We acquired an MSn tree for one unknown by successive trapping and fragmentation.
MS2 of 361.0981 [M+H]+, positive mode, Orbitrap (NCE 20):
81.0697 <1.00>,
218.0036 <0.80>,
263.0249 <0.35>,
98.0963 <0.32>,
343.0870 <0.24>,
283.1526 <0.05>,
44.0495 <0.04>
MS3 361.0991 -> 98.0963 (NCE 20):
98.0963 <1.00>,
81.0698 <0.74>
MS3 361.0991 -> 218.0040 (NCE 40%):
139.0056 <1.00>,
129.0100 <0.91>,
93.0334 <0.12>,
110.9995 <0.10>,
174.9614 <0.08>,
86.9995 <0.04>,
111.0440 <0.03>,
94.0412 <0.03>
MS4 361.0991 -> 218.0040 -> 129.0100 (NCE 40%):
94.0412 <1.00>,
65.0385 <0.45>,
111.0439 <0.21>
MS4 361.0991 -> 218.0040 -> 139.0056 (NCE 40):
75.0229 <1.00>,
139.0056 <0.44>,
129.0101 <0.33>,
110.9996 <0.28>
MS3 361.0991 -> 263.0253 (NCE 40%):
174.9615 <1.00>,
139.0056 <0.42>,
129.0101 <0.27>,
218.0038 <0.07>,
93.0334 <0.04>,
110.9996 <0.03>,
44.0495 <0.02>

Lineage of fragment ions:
C15H22ClN2O4S+ -(C9H10ClNO4S)-> C6H12N+
C15H22ClN2O4S+ -(C7H13NO2)-> C8H9ClNO2S+
C15H22ClN2O4S+ -(C6H10O)-> C9H12ClN2O3S+
Formula	C15H21ClN2O4S
Smiles	CC(NS(=O)(=O)c1ccc(Cl)cc1)C(=O)NCC1(O)CCCC1
